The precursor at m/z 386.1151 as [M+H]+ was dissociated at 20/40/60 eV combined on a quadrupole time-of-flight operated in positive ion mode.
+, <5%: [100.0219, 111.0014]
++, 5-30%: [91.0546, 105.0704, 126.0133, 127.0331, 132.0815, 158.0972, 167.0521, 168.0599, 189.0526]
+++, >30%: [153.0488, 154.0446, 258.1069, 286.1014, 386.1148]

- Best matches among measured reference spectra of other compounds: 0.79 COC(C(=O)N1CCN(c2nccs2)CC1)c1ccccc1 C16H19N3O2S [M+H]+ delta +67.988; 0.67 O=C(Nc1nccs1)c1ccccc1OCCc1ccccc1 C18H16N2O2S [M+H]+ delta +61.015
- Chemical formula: C17H18F3N3O2S
- Composition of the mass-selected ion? C17H19F3N3O2S+
- Rings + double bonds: 9
- Functional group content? amide, benzene ring, piperazine, thiazole, trifluoromethyl
- Enter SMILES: n1ccsc1N1CCN(C(=O)C(OCC(F)(F)F)c2ccccc2)CC1
